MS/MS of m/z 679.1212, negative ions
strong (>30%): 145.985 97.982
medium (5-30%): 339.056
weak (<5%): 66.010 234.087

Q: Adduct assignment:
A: [2M-H]-
Q: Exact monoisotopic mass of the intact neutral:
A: 340.0639
Q: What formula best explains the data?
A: C11H15F3N4OS2
Q: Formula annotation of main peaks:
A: 145.985 C3H4N3S2-; 97.982 C2N3S-
Q: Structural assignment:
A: n1sc(NC(=O)NC2CCCC(C(F)(F)F)C2)nc1SC
Q: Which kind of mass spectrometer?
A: Bruker timsTOF Pro 2
Q: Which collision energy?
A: 60 eV
Q: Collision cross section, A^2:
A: 250.0
